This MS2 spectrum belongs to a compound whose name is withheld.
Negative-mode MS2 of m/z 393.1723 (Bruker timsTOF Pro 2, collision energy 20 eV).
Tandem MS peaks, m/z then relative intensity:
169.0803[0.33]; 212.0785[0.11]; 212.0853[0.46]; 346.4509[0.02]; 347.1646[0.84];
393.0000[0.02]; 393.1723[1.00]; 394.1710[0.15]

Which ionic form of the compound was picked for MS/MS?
[M+HCOO]-
Predicted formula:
C16H24N6OS
Which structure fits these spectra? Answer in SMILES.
CC(C)(C)c1nc(CNC(=O)NCCc2nnc3n2CCC3)cs1
